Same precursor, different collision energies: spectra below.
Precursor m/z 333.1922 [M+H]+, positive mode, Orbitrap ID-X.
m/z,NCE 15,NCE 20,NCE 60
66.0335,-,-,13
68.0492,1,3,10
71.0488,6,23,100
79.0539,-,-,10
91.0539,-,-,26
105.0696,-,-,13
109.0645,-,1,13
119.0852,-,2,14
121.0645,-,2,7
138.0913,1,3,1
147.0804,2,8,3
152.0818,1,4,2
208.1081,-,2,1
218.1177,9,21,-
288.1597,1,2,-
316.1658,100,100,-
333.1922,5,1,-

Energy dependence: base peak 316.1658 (C17H22N3O3+) at low CE -> 71.0488 (C4H7O+) at high CE.
Composition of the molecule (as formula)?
C17H24N4O3
Which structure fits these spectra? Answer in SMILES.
C1COC(C(N)c2cn(CC(O)COc3ccccc3C)nn2)C1
